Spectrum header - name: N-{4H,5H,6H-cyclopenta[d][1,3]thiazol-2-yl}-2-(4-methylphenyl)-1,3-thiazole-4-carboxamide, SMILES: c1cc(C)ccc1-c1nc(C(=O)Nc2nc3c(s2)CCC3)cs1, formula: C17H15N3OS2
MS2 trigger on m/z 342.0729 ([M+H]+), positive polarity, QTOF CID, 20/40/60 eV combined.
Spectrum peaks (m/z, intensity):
abundant: 342.0738 [C17H16N3OS2+],202.0329 [C11H8NOS+],174.0378 [C10H8NS+]. less abundant: 324.0629 [C17H14N3S2+],204.0305,159.0142 [C9H5NS+],147.0267,130.0656. low abundance: 176.0533 [C10H10NS+],117.0578,103.0545,91.0547 [C7H7+].
Ion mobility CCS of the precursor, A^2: 184.4
